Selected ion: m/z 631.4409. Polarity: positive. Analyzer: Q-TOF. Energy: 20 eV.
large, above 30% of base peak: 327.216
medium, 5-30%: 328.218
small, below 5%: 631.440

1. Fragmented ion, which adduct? [2M+Na]+
2. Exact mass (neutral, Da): 304.2263
3. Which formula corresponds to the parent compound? C17H28N4O
4. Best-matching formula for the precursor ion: C34H56N8NaO2+
5. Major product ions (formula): 327.216 C17H28N4NaO+
